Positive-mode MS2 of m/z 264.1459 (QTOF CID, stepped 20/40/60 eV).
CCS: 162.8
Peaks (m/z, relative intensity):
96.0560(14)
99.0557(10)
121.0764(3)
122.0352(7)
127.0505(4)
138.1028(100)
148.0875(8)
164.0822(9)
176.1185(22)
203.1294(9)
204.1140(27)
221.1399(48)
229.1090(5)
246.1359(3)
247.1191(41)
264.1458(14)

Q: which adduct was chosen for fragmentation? [M+H]+
What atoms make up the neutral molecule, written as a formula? C12H17N5O2
Can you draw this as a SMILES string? N(C(=O)C1(NC(N)=O)CC1)c1cc2n(n1)CCCC2
